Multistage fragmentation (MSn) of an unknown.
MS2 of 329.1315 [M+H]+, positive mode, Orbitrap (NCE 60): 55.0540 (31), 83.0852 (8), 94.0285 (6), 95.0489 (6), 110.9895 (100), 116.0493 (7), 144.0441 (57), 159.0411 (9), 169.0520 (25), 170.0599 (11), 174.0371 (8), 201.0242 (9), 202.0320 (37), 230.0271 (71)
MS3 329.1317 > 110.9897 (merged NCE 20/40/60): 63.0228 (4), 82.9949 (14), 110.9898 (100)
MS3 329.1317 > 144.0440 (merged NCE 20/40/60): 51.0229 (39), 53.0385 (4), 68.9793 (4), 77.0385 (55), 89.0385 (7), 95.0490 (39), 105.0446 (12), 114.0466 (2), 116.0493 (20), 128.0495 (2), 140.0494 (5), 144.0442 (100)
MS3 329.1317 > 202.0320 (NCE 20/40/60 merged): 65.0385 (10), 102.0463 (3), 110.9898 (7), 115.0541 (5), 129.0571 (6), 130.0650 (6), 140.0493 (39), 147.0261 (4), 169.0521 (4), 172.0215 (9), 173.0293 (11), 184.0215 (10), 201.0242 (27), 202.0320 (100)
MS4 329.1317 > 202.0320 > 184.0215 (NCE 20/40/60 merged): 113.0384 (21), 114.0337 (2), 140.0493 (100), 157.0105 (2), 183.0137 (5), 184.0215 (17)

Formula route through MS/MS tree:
C18H21N2O2S+ -(C13H18N2O)-> C5H3OS+
C18H21N2O2S+ -(C9H15NOS)-> C9H6NO+
C18H21N2O2S+ -(C7H13NO)-> C11H8NOS+ -(H2O)-> C11H6NS+
State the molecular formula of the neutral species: C18H20N2O2S
Top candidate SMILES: CC1CCN(C(=O)c2cccc(NC(=O)c3cccs3)c2)CC1
Name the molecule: N-{3-[(4-methylpiperidin-1-yl)carbonyl]phenyl}thiophene-2-carboxamide
